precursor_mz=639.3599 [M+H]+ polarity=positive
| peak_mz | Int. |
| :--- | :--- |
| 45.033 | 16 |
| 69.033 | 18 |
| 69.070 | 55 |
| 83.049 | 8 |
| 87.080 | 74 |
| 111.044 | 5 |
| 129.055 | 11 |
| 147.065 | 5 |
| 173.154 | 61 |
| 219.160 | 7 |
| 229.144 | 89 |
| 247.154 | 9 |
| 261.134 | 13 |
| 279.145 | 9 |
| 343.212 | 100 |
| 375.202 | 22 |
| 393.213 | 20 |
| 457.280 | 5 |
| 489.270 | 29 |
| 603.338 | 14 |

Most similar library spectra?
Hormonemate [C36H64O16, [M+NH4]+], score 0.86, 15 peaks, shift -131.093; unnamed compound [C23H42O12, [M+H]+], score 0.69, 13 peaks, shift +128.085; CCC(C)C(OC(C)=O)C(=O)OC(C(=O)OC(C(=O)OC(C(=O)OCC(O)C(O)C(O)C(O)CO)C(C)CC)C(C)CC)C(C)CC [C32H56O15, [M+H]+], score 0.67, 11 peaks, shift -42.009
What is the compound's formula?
C30H54O14
What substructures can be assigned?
ester; alcohol
Elucidated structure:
CCC(C)C(O)C(=O)OC(C(=O)OC(C(=O)OC(C(=O)OCC(O)C(O)C(O)C(O)CO)C(C)CC)C(C)CC)C(C)CC
Instrument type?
Orbitrap ID-X
Collision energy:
merged NCE 15/20/60
